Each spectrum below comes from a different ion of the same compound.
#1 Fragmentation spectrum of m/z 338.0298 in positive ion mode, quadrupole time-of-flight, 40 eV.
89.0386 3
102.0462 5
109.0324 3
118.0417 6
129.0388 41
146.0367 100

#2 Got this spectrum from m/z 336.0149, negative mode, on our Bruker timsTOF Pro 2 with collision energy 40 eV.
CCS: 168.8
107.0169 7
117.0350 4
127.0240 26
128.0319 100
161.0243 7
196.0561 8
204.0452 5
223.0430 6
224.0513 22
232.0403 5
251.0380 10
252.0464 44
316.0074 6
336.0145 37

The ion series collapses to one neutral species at 337.0225 from 338.0298 as [M+H]+, 337.0222 from 336.0149 as [M-H]-.
Formula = C15H9F2NO4S
Fragments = from the [M-H]- precursor, 316.0074 C15H7FNO4S-; 128.0319 C6H4F2N-; 117.0350 C8H5O-
Smiles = O=c1ccc2cc(S(=O)(=O)Nc3c(F)cccc3F)ccc2o1
Name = N-(2,6-difluorophenyl)-2-oxo-2H-chromene-6-sulfonamide
